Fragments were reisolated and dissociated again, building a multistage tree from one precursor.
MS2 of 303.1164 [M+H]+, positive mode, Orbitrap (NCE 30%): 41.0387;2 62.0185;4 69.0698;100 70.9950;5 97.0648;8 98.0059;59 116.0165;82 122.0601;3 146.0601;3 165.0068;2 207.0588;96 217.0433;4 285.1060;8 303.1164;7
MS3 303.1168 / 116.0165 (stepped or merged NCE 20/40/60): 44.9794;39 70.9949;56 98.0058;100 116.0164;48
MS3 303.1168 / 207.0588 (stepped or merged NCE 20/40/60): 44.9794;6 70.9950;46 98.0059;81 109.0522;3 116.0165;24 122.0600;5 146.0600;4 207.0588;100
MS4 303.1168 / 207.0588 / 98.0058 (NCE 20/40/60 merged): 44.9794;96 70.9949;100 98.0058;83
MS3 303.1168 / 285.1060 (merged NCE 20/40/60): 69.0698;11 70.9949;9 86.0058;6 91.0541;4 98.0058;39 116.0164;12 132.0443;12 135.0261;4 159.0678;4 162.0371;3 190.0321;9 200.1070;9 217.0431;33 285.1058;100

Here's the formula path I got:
C16H19N2O2S+, minus C12H13NO gives C4H6NOS+
C16H19N2O2S+, minus C6H8O gives C10H11N2OS+, minus C6H7NO gives C4H4NS+
C16H19N2O2S+, minus H2O gives C16H17N2OS+
Q: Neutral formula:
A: C16H18N2O2S
Q: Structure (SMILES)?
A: O=C(Nc1cccc(OCc2cscn2)c1)C1CCCC1
